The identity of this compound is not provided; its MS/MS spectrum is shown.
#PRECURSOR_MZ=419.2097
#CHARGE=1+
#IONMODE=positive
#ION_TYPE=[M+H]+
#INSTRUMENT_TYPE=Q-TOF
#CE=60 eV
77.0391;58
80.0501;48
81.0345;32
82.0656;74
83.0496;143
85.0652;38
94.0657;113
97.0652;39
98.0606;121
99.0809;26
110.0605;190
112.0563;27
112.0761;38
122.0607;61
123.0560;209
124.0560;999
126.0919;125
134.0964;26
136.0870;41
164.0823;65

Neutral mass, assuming [M+H]+: 419.2097 - 1.0073 = 418.2024 Da.
Candidates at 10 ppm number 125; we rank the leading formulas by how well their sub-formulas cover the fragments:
C14H27FN10O2S +0.2 ppm, 100%
C18H28F2N4O5 -0.8 ppm, 100%
C21H27FN4O4 +1.9 ppm, 100%
C19H32FN2O5P -2.1 ppm, 100%
C19H29F3N4OS +2.4 ppm, 100%
The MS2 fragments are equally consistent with C21H27FN4O4 and with C18H28F2N4O5; C21H27FN4O4 is the formula (+1.9 ppm, RDBE 10).
My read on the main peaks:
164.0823 C8H10N3O+, loss of C13H18FNO3
126.0919 C7H12NO+, loss of C14H16FN3O3
124.0560 C7H7FN+, loss of C14H21N3O4
110.0605 C6H8NO+, loss of C15H20FN3O3
98.0606 C5H8NO+, loss of C16H20FN3O3
94.0657 C6H8N+, loss of C15H20FN3O4
83.0496 C5H7O+, loss of C16H21FN4O3
82.0656 C5H8N+, loss of C16H20FN3O4
77.0391 C6H5+, loss of C15H23FN4O4; phenyl
Rough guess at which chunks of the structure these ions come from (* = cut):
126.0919 *CN1CCC(*)(OC)CC1
110.0605 *N1CCC(*)(OC)CC1
94.0657 *Nc1ccccc1*
83.0496 *C1CCOCC1
Formula C21H27FN4O4 - structure COC1(c2nc(C3CCOCC3)no2)CCN(CC(=O)Nc2ccccc2F)CC1.
Be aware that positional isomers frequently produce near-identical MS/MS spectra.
